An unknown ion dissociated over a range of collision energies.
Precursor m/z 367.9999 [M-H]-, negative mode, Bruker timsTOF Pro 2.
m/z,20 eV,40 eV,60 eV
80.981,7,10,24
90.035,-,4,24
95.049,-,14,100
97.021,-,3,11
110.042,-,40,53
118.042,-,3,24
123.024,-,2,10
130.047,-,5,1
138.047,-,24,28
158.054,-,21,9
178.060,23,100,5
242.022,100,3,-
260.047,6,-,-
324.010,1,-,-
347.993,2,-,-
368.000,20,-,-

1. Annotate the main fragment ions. 178.060 C6H7F3N3-, 158.054 C6H6F2N3-, 138.047 C6H5FN3-, 80.981 C4HS-
2. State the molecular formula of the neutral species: C11H10F3N3O4S2
3. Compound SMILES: Cc1cc(NS(=O)(=O)c2cc(C(=O)O)cs2)nn1CC(F)(F)F
